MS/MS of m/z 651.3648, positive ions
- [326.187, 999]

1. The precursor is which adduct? [2M+H]+
2. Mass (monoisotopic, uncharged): 325.1790
3. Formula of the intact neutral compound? C19H23N3O2
4. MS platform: Bruker timsTOF Pro 2
5. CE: 20 eV
6. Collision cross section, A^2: 270.8
